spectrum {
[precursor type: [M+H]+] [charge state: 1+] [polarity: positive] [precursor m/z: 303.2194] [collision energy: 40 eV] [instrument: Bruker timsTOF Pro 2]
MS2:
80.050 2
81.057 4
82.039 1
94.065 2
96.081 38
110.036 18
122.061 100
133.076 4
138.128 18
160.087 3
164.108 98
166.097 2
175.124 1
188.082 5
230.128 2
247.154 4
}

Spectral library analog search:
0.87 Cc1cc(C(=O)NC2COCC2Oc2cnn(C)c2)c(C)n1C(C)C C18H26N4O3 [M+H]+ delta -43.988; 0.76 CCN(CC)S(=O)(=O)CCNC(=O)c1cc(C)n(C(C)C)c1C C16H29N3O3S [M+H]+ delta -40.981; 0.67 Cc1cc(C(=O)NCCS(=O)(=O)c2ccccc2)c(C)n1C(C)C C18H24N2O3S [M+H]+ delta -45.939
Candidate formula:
C17H26N4O
What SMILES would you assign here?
Cc1cc(C(=O)Nc2cnn(CC(C)C)c2)c(C)n1C(C)C
